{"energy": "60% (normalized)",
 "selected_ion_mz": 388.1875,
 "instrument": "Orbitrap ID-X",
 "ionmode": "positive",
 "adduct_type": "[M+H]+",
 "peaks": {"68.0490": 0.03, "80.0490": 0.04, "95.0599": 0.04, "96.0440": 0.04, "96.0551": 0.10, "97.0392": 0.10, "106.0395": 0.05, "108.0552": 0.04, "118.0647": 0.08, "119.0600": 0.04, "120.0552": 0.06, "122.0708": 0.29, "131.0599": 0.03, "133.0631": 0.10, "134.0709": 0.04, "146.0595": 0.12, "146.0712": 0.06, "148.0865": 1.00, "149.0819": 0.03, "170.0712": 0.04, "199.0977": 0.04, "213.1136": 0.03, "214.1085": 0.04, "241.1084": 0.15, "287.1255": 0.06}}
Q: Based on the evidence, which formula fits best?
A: C21H21N7O
Q: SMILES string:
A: C1CN(c2ncccn2)CCN1c1ccc(C(=O)N2CCc3ccccc32)nn1
Q: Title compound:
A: 1-{6-[4-(PYRIMIDIN-2-YL)PIPERAZIN-1-YL]PYRIDAZINE-3-CARBONYL}-2,3-DIHYDRO-1H-INDOLE
